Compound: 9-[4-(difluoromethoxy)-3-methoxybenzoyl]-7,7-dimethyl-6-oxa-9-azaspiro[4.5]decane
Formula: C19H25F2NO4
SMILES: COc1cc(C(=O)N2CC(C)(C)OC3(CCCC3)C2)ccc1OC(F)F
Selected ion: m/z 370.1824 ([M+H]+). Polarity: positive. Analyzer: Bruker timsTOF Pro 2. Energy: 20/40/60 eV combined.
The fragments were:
77.0392,2.9
79.0548,3.0
81.0704,5.0
110.0169,2.8
123.0444,7.8
151.0393,50.1
152.1436,4.4
173.0412,3.0
201.0365,100.0
272.1098,5.6
352.1724,35.6
370.1828,29.4
Collision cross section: 187.8
